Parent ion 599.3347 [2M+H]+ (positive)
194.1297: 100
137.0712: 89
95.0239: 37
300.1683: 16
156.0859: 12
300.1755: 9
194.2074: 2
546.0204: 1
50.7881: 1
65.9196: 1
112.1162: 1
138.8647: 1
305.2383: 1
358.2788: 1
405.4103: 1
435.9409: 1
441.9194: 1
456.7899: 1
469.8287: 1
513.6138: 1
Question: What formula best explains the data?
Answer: C17H21N3O2
Question: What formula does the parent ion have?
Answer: C34H43N6O4+
Question: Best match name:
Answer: 2-methyl-4-[1-(propan-2-yl)-1H-pyrazole-3-carbonyl]-2,3,4,5-tetrahydro-1,4-benzoxazepine
Question: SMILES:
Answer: CC1CN(C(=O)c2ccn(C(C)C)n2)Cc2ccccc2O1
Question: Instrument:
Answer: Bruker timsTOF Pro 2
Question: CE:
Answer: 60 eV
Question: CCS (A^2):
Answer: 227.9
